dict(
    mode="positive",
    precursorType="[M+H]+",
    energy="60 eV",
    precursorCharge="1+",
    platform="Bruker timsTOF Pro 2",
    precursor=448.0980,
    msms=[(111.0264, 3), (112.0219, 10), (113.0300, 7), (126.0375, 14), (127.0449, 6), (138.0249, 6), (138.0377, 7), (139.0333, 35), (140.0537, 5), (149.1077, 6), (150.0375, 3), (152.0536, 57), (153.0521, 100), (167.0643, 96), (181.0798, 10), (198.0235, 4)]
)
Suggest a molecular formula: C18H20F3N3O3S2. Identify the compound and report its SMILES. Cc1nc2c(s1)C(N(C)S(=O)(=O)c1ccc(C(=O)NCC(F)(F)F)cc1)CCC2.
